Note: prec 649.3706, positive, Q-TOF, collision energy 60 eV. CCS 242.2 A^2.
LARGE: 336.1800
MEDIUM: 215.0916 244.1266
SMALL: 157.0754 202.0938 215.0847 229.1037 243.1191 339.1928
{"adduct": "[2M+Na]+", "neutral_mass": "313.1903", "formula": "C17H23N5O", "precursor_ion": "C34H46N10NaO2+", "fragments": "336.1800 C17H23N5NaO+", "groups": "lactam, tertiary amine, pyridine, pyrazole", "name": "3-{ethyl[(pyridin-2-yl)methyl]amino}-1-(1-methyl-1H-pyrazol-4-yl)piperidin-2-one", "smiles": "CCN(Cc1ccccn1)C1CCCN(c2cnn(C)c2)C1=O"}
